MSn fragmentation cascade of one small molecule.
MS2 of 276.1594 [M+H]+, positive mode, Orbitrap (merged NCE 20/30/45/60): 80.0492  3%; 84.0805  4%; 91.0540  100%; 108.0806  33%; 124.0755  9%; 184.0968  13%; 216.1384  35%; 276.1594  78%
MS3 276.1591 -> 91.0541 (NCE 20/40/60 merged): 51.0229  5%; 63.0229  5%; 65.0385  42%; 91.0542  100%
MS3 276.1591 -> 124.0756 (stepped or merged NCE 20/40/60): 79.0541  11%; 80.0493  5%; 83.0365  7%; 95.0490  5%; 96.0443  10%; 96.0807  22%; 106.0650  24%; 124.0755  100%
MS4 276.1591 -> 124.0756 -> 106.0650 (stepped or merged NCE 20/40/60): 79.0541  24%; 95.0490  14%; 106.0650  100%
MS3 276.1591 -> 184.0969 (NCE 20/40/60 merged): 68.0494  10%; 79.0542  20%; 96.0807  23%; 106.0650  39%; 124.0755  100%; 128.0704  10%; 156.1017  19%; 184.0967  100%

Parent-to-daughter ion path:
C16H22NO3+ -(C9H15NO3)-> C7H7+
C16H22NO3+ -(C9H12O2)-> C7H10NO+ -(H2O)-> C7H8N+
C16H22NO3+ -(C7H8)-> C9H14NO3+
FORMULA: C16H21NO3
SMILES: COC(=O)C12CCCN1CC(OCc1ccccc1)C2
